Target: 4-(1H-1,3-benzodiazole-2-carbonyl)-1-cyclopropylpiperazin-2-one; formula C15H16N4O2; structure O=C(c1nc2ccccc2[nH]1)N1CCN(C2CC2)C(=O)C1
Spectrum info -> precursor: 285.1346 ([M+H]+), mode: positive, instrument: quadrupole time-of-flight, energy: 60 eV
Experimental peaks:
          mass/charge    Relative intensity            Annotation
=================================================================
              90.0341                   100                C6H4N+
              92.0493                     6                C6H6N+
              97.0766                     7               C5H9N2+
             117.0450                    88               C7H5N2+
             119.0605                    12               C7H7N2+
             132.0671                     4
             144.0560                    24               C8H6N3+
             145.0398                    87              C8H5N2O+
CCS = 163.0
